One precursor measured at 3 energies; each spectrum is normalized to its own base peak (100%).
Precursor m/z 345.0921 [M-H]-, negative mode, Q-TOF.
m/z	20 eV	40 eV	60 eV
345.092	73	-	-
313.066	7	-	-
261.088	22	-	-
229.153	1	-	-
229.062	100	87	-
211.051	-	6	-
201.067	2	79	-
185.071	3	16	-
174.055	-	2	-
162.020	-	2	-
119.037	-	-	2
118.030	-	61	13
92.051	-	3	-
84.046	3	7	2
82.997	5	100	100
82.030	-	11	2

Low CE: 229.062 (C12H9N2O3-) most intense. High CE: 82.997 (C4H3S-) most intense.
{"fragments": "261.088 C13H13N2O4-, 229.062 C12H9N2O3-, 201.067 C11H9N2O2-, 185.071 C11H9N2O-, 118.030 C7H4NO-, 82.997 C4H3S-, 82.030 C4H4NO-", "formula": "C17H18N2O4S", "smiles": "COC(=O)CCCNC(=O)c1cccc(NC(=O)c2cccs2)c1"}
